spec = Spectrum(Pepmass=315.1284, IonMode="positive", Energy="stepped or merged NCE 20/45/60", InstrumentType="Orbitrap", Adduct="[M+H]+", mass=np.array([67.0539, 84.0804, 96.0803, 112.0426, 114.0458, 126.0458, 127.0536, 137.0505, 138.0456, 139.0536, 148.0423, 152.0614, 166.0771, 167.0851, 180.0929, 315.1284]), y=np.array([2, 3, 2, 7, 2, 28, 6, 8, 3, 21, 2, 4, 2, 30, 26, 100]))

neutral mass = 314.1213
precursor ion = C13H20FN4O2S+
fragments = 180.0929 C9H11FN3+; 137.0505 C7H6FN2+; 126.0458 C5H5FN3+
diagnostic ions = 84.0804 = tetrahydropyridinium (piperidine type)
formula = C13H19FN4O2S
rdbe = 6
groups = aniline nitrogen, sulfonamide, piperidine, pyrimidine, aryl fluoride
smiles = CN(C1CCCN(c2ncncc2F)C1)S(=O)(=O)C1CC1
